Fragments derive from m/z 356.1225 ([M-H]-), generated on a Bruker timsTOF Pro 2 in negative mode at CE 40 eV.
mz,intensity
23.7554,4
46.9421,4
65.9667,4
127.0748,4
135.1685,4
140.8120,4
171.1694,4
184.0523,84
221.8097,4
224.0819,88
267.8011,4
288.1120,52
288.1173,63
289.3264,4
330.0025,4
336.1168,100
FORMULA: C16H18F3N3O3
SMILES: O=C(c1ccc2c(c1)[nH]c(=O)n2CC(F)(F)F)N(CCO)CC1CC1
